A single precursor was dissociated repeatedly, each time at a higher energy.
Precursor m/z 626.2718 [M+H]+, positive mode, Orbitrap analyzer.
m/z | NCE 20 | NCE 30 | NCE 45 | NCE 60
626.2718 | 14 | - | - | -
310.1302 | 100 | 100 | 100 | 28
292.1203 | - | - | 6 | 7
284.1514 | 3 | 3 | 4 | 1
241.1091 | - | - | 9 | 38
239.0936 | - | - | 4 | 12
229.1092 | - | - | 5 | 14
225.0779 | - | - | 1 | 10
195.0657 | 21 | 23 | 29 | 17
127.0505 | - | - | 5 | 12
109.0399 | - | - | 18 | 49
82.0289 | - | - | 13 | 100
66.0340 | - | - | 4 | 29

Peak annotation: 310.1302 C16H16N5O2+, 241.1091 C13H13N4O+, 239.0936 C13H11N4O+, 195.0657 C10H11O4+. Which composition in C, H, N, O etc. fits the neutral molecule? C33H35N7O6. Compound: CHMFL-BMX-078. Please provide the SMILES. C=CC(=O)Nc1cc(Nc2ncc(C(=O)Nc3cc(NC(=O)c4cc(OC)c(OC)c(OC)c4)ccc3C)c(NC)n2)ccc1C.
